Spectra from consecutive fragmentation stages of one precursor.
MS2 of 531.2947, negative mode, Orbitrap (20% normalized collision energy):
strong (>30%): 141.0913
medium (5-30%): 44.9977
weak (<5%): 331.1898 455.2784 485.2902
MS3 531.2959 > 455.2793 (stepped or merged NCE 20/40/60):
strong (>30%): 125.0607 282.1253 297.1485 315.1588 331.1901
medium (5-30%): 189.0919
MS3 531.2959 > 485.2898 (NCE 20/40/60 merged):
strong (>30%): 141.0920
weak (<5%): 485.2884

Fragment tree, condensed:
C30H43O8- -(C2H4O3)-> C28H39O5-
C30H43O8- -(CH2O2)-> C29H41O6-
1. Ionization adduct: [M+HCOO]-
2. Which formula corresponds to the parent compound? C29H42O6
3. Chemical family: Steroids and steroid derivatives / Pregnane steroids
4. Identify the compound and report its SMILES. CC12CCC(=O)C=C1CCC1C2C(O)CC2(C)C1CCC2(O)C(=O)COC(=O)CCC1CCCC1
5. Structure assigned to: Hydrocortisone cypionate
